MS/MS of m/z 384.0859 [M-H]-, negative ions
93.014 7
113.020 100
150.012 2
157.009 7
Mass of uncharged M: 385.0937. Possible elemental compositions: C10H19F4N3O6S (+0.3 ppm), C18H15F4NO4 (-1.4 ppm), C15H22ClF2NO4S (+1.5 ppm), C13H24ClF4NOS2 (+2.0 ppm); 79 CHNOPSFCl formulas within 5 ppm. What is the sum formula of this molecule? C18H15F4NO4. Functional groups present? ester; amide; benzene ring; aryl fluoride. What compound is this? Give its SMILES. O=C(NCCOCCOC(=O)c1ccc(F)c(F)c1)c1ccc(F)c(F)c1. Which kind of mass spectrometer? Orbitrap ID-X. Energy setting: NCE 60.
